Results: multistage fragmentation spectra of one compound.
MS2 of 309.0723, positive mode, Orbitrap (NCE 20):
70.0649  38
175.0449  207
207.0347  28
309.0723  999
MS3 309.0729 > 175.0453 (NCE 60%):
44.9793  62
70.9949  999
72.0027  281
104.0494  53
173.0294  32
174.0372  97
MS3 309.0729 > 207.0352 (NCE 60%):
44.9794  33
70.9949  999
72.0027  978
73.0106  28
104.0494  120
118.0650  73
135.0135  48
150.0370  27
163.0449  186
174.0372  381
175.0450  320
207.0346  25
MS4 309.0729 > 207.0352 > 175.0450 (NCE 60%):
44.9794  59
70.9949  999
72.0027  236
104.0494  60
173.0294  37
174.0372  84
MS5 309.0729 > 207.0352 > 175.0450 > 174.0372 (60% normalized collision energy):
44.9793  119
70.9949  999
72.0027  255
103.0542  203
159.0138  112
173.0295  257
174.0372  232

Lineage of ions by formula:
C14H17N2O2S2+ -(C4H8NO2S)-> C10H9NS+
adduct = [M+H]+
formula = C14H16N2O2S2
smiles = Cc1csc(-c2ccc(S(=O)(=O)NC3(C)CC3)cc2)n1
